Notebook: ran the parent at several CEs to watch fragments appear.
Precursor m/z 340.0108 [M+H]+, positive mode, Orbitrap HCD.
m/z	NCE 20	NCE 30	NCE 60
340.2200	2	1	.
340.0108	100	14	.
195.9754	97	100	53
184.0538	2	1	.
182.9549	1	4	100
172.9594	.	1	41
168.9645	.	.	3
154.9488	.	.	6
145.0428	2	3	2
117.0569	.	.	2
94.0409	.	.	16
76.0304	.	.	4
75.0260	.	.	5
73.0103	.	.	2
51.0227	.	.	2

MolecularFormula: C13H14BrN3OS. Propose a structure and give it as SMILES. CCC1SC(NN=C(C)c2ccc(Br)cc2)=NC1=O.
